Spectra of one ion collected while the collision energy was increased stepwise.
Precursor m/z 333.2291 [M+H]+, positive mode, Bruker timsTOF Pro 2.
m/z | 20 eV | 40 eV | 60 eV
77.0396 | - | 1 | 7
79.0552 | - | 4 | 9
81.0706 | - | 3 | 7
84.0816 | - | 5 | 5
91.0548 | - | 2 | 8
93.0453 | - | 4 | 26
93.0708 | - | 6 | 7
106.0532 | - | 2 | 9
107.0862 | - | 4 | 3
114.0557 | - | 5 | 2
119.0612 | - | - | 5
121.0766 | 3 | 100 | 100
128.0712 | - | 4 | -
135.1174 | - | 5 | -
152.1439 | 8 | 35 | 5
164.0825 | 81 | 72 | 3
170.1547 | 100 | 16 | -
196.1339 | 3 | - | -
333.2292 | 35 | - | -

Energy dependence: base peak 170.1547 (C10H20NO+) at low CE -> 121.0766 (C7H9N2+) at high CE.
1. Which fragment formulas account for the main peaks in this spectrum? 170.1547 C10H20NO+; 164.0825 C8H10N3O+; 152.1439 C10H18N+; 121.0766 C7H9N2+; 93.0453 C5H5N2+
2. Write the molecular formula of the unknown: C18H28N4O2
3. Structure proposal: Cc1nccnc1CCNC(=O)N1CCC(O)C(C2CCCC2)C1
4. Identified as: rac-(3R,4R)-3-cyclopentyl-4-hydroxy-N-[2-(3-methylpyrazin-2-yl)ethyl]piperidine-1-carboxamide
